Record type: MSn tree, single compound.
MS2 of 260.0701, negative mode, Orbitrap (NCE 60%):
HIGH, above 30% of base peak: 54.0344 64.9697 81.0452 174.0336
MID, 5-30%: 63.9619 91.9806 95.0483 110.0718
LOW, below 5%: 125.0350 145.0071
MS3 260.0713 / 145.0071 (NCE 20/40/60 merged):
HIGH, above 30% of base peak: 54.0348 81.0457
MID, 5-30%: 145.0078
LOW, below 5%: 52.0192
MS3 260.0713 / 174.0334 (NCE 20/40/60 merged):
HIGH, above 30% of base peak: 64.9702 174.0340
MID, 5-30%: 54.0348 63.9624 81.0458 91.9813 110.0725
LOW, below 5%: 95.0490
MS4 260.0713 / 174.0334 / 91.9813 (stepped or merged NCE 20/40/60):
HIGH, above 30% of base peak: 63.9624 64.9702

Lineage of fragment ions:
C9H14N3O4S-, minus C5H9NO2 gives C4H5N2O2S-
C9H14N3O4S-, minus C4H6O2 gives C5H8N3O2S-, minus C4H6N2 gives CH2NO2S-
adduct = [M-H]-
formula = C9H15N3O4S
smiles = CN(C(C)(C)C(=O)O)S(=O)(=O)c1ccnn1C
